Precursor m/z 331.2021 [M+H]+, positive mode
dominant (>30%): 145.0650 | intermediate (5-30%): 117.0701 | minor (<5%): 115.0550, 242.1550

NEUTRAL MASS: 330.1943
FORMULA: C19H26N2O3
FRAGMENTS: 145.0650 C10H9O+; 117.0701 C9H9+; 115.0550 C9H7+
SMILES: CN(CC(=O)O)C1CCCN(C(=O)c2ccc3c(c2)CCC3)CC1
INSTRUMENT: Bruker timsTOF Pro 2
COLLISION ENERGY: 40 eV
CCS: 181.8
